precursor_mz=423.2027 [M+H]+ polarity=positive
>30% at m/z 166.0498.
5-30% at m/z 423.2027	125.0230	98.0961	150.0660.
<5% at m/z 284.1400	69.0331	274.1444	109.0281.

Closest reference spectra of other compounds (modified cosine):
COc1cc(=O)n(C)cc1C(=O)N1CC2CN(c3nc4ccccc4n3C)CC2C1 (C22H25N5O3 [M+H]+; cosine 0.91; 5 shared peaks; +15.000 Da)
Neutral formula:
C23H26N4O4
Which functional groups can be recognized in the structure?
amide; methoxy; benzene ring; pyridine; piperidine; pyrimidine
Top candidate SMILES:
COc1cc(=O)n(C)cc1C(=O)N1CCC(Cn2c(C)nc3ccccc3c2=O)CC1
Instrument:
Orbitrap ID-X
CE:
NCE 20/30/60 merged
